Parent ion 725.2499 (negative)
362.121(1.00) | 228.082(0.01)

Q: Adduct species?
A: [2M-H]-
Q: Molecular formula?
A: C19H19F2NO4
Q: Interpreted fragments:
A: 362.121 C19H18F2NO4-
Q: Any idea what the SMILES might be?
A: CC(CNC(=O)C(Oc1ccc(F)c(F)c1)c1ccccc1)CC(=O)O
Q: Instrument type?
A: Bruker timsTOF Pro 2
Q: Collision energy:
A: 20 eV
Q: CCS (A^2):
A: 258.0
